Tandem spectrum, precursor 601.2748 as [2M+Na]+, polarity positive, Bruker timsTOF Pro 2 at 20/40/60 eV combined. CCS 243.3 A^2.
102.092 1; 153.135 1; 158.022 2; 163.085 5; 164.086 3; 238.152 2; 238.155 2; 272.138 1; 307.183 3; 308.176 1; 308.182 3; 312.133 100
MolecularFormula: C15H19N3O3. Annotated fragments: 312.133 C15H19N3NaO3+, 163.085 C7H12N2NaO+. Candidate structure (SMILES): Cc1ccc(C(=O)NC2CCC(=O)NC23CCC3)c(=O)[nH]1.
